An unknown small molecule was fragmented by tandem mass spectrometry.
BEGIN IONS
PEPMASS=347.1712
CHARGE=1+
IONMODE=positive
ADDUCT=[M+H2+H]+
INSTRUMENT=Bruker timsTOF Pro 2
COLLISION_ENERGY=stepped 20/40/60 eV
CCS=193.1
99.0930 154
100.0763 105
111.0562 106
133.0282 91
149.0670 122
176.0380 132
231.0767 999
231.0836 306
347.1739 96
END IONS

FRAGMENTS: 231.0767 C12H11N2O3+, 111.0562 C5H7N2O+, 99.0930 C5H11N2+
FORMULA: C17H20N4O4
SMILES: CCc1nc(COc2ccc(C(=O)NC3CCN(C)C3=O)cc2)no1
